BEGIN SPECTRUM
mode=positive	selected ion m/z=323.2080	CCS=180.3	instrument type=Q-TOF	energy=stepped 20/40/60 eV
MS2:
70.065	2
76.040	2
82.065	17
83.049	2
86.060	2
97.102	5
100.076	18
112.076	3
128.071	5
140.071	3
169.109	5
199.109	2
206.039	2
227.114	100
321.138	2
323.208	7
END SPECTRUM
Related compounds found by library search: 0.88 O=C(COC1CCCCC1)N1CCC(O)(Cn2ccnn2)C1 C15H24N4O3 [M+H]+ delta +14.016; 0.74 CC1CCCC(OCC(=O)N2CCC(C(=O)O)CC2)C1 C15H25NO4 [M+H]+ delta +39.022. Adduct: [M+H]+. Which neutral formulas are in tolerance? C16H26N4O3 (+0.7 ppm), C16H34O2S2 (+2.2 ppm), C10H27N8O2P (+3.9 ppm), C14H31N2O4P (-4.4 ppm), C9H23FN10O2 (+5.5 ppm); 18 CHNOPSFCl formulas within 10 ppm. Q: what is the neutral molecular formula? C16H26N4O3. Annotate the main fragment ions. 227.114 C9H15N4O3+; 100.076 C5H10NO+; 82.065 C5H8N+. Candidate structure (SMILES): CC1CCC(OCC(=O)N2CCC(O)(Cn3ccnn3)C2)CC1.
